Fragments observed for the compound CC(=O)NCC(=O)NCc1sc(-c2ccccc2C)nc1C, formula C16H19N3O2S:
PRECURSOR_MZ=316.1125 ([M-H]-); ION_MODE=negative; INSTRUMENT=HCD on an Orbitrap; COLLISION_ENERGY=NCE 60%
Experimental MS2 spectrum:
strong (>30%): 70.9955 73.0401
medium (5-30%): 41.9980 100.0220 115.0506 97.0400
weak (<5%): 150.0375 123.0557 188.0530 98.0241
